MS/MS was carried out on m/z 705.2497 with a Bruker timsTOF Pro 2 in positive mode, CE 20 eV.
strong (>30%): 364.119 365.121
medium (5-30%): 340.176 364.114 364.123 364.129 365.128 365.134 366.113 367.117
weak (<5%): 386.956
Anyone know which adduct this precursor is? [2M+Na]+. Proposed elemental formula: C17H19N5OS.
